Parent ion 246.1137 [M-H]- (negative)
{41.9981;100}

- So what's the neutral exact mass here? 247.1208
- Which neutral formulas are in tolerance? C14H17NO3 (+0.5 ppm), C11H18FNO4 (-4.1 ppm), C8H18N5O2P (+4.7 ppm); 6 CHNOPSFCl formulas within 5 ppm
- Identify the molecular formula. C14H17NO3
- Structure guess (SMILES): CC1(C(=O)O)CCCN(C(=O)c2ccccc2)C1
- Instrument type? Orbitrap ID-X
- Energy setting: NCE 60
